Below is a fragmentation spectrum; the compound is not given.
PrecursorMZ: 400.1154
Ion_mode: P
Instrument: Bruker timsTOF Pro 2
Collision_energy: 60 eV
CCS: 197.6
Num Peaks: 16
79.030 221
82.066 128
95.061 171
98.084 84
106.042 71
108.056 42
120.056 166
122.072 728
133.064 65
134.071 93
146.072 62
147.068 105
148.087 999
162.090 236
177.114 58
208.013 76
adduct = [M+H]+
precursor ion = C17H18ClF3N5O+
fragments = 148.087 C8H10N3+; 134.071 C7H8N3+; 122.072 C6H8N3+; 120.056 C6H6N3+; 98.084 C5H10N2+; 95.061 C5H7N2+; 82.066 C5H8N+; 79.030 C4H3N2+
formula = C17H17ClF3N5O
rdbe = 10
smiles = O=C(CN1CCN(c2cnccn2)CC1)Nc1ccc(Cl)c(C(F)(F)F)c1
